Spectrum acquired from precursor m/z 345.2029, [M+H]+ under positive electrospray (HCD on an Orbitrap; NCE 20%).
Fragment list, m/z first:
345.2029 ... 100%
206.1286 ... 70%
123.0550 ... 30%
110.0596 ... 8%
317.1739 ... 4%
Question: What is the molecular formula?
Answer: C17H24N6O2
Question: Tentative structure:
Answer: CCOc1nccnc1NC1CCN(C(=O)c2ccnn2CC)CC1
Question: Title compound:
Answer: 3-ETHOXY-N-[1-(1-ETHYL-1H-PYRAZOLE-5-CARBONYL)PIPERIDIN-4-YL]PYRAZIN-2-AMINE
